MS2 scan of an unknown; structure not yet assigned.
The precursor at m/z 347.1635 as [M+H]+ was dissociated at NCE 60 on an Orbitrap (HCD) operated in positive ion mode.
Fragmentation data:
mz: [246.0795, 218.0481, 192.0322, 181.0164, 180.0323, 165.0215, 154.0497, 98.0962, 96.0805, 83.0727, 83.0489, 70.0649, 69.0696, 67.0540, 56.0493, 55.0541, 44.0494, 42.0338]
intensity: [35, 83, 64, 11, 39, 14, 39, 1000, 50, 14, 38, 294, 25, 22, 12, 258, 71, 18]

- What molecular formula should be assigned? C18H23ClN4O
- Give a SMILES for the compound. Clc1cnc2nc(NC3CCN(CC4CCOC4)CC3)ccc2c1
